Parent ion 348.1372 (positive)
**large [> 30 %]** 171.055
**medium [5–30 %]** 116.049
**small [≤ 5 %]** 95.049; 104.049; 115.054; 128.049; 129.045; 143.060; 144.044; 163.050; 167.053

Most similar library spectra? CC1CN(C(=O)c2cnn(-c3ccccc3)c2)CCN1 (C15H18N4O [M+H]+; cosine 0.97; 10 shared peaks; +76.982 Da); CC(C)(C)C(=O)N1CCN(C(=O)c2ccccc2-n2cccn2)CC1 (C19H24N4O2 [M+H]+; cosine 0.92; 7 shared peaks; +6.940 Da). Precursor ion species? [M+H]+. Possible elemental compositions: C17H21N3O3S (-1.3 ppm), C10H21N9OS2 (-3.2 ppm), C14H22FN3O4S (-4.6 ppm); 35 CHNOPSFCl formulas within 5 ppm. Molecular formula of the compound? C17H21N3O3S. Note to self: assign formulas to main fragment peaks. 171.055 C10H7N2O+, 143.060 C9H7N2+, 104.049 C7H6N+. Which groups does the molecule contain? amide; sulfone; benzene ring; pyrazole. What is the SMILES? CS(=O)(=O)C1CCCN(C(=O)c2cnn(-c3ccccc3)c2)CC1. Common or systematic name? 4-methanesulfonyl-1-(1-phenyl-1H-pyrazole-4-carbonyl)azepane. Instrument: Orbitrap ID-X. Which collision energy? NCE 60.
